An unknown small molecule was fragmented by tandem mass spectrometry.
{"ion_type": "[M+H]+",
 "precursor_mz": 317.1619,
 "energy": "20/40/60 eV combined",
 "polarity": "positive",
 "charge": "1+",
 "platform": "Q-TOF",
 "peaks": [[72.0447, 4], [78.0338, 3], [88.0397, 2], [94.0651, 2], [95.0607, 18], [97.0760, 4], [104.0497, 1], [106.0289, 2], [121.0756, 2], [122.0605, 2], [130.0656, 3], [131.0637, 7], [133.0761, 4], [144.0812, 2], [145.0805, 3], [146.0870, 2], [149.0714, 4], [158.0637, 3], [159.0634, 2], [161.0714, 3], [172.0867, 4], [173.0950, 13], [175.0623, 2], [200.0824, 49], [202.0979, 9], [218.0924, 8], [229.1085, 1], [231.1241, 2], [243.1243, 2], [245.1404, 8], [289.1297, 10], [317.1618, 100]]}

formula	C16H20N4O3
smiles	O=C(CN(C)C(=O)c1ccc(-n2nc(C)cc2C)nc1)OCC
name	ethyl 2-{1-[6-(3,5-dimethyl-1H-pyrazol-1-yl)pyridin-3-yl]-N-methylformamido}acetate
